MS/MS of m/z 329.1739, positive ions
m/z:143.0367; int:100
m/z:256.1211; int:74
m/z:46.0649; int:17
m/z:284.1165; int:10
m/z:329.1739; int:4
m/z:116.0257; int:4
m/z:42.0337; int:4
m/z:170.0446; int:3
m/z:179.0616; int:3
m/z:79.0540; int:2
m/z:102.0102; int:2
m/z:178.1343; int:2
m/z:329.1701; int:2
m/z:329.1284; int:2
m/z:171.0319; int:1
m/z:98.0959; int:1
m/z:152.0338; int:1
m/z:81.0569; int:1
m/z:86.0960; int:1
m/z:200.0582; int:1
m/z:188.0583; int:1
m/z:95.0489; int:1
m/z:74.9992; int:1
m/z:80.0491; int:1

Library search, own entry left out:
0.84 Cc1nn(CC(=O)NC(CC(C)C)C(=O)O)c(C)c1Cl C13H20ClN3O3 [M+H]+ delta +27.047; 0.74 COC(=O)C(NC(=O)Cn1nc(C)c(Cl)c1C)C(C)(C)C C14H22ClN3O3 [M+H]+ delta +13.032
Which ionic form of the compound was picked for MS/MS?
[M+H]+
What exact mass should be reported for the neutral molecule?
328.1666
Formulas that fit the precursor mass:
C15H25ClN4O2 (+0.1 ppm), C12H28N2O6S (-0.6 ppm), C10H26Cl2N8 (+2.7 ppm), C13H29FN2O2S2 (+3.6 ppm), C8H22ClFN10O (+4.8 ppm); 21 CHNOPSFCl formulas within 5 ppm
Q: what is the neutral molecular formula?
C15H25ClN4O2
Give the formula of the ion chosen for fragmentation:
C15H26ClN4O2+
Identify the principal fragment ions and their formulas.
284.1165 C13H19ClN3O2+; 256.1211 C12H19ClN3O+; 143.0367 C6H8ClN2+; 46.0649 C2H8N+; 42.0337 C2H4N+
Proposed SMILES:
Cc1nn(CC(=O)NC(CC(C)C)C(=O)N(C)C)c(C)c1Cl
MS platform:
Orbitrap ID-X
Collision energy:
merged NCE 15/20/30/60
